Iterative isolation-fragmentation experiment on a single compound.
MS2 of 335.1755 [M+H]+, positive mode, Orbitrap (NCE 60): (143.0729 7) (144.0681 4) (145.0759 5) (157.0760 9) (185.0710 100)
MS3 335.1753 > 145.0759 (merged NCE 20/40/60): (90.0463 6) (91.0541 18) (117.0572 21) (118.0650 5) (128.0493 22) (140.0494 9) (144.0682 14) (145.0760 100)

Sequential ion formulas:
C21H23N2O2+ -(C12H14O2)-> C9H9N2+
formula	C21H22N2O2
smiles	Cc1ccc(C(C)C)c(OCC(=O)Nc2cccc3ncccc23)c1
